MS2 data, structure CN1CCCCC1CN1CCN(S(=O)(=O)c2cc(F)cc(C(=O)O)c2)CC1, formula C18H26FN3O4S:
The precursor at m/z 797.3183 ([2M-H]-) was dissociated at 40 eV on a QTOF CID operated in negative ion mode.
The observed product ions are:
    398.1556 1.00 "C18H25FN3O4S-"
    260.1452 0.16
    354.1652 0.15 "C17H25FN3O2S-"
